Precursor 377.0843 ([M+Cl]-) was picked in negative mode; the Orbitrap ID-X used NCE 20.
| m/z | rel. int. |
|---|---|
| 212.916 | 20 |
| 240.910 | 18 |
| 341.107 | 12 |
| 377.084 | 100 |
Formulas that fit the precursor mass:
C10H21ClFN6O2P (+3.7 ppm), C12H22O11 (-3.8 ppm), C19H19ClN2O2 (+4.1 ppm); 36 CHNOPSFCl formulas within 5 ppm
What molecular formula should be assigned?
C12H22O11
Which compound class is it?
Organooxygen compounds / Carbohydrates and carbohydrate conjugates
Detected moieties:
alcohol; glycoside
Best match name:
trehalose
Best-matching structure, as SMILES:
OCC1OC(OC2OC(CO)C(O)C(O)C2O)C(O)C(O)C1O
Which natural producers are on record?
Caenorhabditis elegans, Streptomyces coelicolor, Streptomyces albidoflavus and 4 more
